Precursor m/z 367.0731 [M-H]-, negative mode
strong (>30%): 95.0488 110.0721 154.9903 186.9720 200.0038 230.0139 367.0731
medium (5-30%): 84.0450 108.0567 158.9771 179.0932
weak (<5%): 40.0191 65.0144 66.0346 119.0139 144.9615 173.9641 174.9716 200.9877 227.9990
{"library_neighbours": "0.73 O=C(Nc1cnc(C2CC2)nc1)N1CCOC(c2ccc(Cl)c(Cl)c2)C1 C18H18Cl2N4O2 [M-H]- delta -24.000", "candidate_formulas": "C16H26Cl2OS2 (+0.4 ppm), C16H18Cl2N4O2 (-0.8 ppm), C14H22ClFN2O2S2 (+2.3 ppm), C12H13FN8O3S (-3.1 ppm); 78 CHNOPSFCl formulas within 5 ppm", "formula": "C16H18Cl2N4O2", "fragments": "230.0139 C10H10Cl2NO-; 200.0038 C9H8Cl2N-; 186.9720 C8H5Cl2O-; 179.0932 C8H11N4O-; 158.9771 C7H5Cl2-; 110.0721 C5H8N3-; 95.0488 C4H5N3-; 84.0450 C4H6NO-", "groups": "urea, benzene ring, morpholine, pyrazole, aryl chloride", "smiles": "Cc1cc(NC(=O)N2CCOC(c3ccc(Cl)c(Cl)c3)C2)n(C)n1", "instrument": "Orbitrap ID-X, MSn scans merged into one pseudo-MS2", "collision_energy": "NCE 20/30/40/60 merged"}
